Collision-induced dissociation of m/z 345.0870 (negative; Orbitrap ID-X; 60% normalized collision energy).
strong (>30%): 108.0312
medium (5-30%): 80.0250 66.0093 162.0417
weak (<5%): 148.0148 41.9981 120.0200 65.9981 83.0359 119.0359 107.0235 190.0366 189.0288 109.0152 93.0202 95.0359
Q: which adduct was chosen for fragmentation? [M-H]-
What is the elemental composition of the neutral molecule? C15H15ClN6O2
Inferred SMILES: CN(Cc1ccc(Cl)cc1)C(=O)CCc1nc(-c2ncn[nH]2)no1
